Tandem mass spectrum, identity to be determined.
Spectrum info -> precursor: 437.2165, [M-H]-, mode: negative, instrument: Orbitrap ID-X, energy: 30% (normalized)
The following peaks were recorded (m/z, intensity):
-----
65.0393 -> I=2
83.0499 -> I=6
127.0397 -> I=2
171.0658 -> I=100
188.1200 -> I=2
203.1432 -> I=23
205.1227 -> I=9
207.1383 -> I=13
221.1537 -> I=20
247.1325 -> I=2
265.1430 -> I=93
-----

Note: [M-H]- assumed; M = 437.2165 + 1.0073 = 438.2238 Da.
Neutral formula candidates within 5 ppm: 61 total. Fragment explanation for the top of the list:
C24H35FO4S -0.5 ppm, 100%
C17H35N4O7P -1.3 ppm, 100%
C19H30N6O6 +2.5 ppm, 100%
C21H36F2O5S -3.1 ppm, 100%
C23H34O8 -3.6 ppm, 100%
Coverage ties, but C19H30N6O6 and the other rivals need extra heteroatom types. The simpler C23H34O8 is right (-3.6 ppm; RDBE 7).
MS2 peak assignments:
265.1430 C15H21O4-, loss of C8H12O4
221.1537 C14H21O2-, loss of C9H12O6
207.1383 C13H19O2-, loss of C10H14O6
205.1227 C13H17O2-, loss of C10H16O6
203.1432 C14H19O-, loss of C9H14O7
171.0658 C8H11O4-, loss of C15H22O4
83.0499 C5H7O-, loss of C18H26O7
Fragments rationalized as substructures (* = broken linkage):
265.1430 *C1C=C(C(=O)O)C(O)(CO)C2(C)CCCC(C)(C)C12
221.1537 *C1=CC(*)C2C(C)(C)CCCC2(C)C1(O)CO
171.0658 *OC(=O)C=CC=CC(O)C(C)O
Annotation: CC(O)C(O)C=CC=CC(=O)OC1C=C(C(=O)O)C(O)(CO)C2(C)CCCC(C)(C)C12, C23H34O8
